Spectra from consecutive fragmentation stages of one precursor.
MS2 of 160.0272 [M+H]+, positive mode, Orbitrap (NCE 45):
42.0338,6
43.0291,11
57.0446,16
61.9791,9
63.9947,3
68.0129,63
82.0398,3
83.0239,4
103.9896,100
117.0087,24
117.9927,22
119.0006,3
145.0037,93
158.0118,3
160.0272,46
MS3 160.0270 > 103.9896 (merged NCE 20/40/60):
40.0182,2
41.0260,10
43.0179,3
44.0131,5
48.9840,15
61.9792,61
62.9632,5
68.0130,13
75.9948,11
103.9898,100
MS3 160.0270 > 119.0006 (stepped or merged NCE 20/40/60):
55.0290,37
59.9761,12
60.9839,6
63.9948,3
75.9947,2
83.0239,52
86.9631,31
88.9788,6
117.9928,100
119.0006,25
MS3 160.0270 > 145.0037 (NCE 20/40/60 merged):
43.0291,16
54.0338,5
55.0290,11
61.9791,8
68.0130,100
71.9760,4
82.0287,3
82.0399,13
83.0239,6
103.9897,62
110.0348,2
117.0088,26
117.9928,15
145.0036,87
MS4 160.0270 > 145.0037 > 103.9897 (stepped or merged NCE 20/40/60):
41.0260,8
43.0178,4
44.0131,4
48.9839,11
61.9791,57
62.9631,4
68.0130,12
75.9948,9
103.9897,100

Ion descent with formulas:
C5H7ClN3O+ -(C2H4N2)-> C3H3ClNO+
C5H7ClN3O+ -(C2H3N)-> C3H4ClN2O+
C5H7ClN3O+ -(CH3)-> C4H4ClN3O+ -(CHN2)-> C3H3ClNO+
Which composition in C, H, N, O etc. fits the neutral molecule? C5H6ClN3O. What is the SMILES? COc1cc(Cl)nnc1N. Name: 6-Chloro-4-methoxypyridazin-3-amine.
